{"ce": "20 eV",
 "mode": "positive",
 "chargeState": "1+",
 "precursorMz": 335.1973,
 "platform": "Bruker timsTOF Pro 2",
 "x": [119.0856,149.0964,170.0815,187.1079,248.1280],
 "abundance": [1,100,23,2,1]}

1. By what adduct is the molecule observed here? [M+H]+
2. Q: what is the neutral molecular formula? C18H26N2O4
3. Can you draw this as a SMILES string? COc1ccc(C)cc1C(C)NC(=O)CCC(=O)N1CCOCC1
